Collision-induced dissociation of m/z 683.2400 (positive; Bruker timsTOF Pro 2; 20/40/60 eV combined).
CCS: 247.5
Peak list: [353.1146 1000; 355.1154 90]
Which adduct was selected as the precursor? [2M+Na]+. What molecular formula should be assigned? C14H22N2O5S.
